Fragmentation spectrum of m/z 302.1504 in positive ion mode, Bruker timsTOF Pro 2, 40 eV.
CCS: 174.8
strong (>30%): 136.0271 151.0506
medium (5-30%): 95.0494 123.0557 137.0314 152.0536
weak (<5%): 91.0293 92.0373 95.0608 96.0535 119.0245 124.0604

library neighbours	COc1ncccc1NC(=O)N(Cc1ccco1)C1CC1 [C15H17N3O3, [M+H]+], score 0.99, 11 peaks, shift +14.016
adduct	[M+H]+
candidate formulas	C16H19N3O3 (+1.6 ppm), C12H23F3NO2P (+4.2 ppm), C15H24ClNO3 (-4.5 ppm); 31 CHNOPSFCl formulas within 10 ppm
formula	C16H19N3O3
precursor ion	C16H20N3O3+
fragments	151.0506 C7H7N2O2+, 136.0271 C6H4N2O2+, 95.0494 C6H7O+
smiles	c1cc(CN(C(=O)Nc2cccnc2OC)C2CC2)oc1C
